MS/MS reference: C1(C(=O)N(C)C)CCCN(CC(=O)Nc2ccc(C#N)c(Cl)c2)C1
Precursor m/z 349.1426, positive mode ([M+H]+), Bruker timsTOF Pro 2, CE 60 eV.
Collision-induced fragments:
<moz>79.054 80.050 81.034 82.065 94.065 96.081 98.096 124.076 126.092 129.045 165.022 169.134</moz>
<h>96 67 87 86 249 967 220 999 330 83 691 93</h>
<label>"C6H7+" "C5H6N+" "C5H5O+" "C5H8N+" "C6H8N+" "C6H10N+" "C6H12N+" "C7H10NO+" "C7H12NO+" "C8H5N2+" "C8H6ClN2+" "C9H17N2O+"</label>
